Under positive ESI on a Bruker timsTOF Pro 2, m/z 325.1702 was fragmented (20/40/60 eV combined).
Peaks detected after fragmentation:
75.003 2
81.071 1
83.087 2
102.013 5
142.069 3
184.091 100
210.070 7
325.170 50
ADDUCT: [M+H]+
NEUTRAL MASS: 324.1620
PRECURSOR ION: C15H25N4O2S+
FORMULA: C15H24N4O2S
GROUPS: alcohol; urea
SMILES: O=C(Nc1nnc(C2CCCCC2)s1)NC1CCC(O)CC1
